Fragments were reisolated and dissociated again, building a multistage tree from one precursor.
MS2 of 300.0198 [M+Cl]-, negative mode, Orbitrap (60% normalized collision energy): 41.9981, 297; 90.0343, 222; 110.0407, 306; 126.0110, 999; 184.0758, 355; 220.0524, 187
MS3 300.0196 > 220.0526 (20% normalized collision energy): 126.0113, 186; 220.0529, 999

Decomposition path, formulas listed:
C13H12Cl2NO3- -(CHClO2)-> C12H11ClNO-
Which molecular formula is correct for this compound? C13H12ClNO3
Please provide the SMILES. O=C(O)c1ccc(NC(=O)C2CC=CC2)cc1Cl
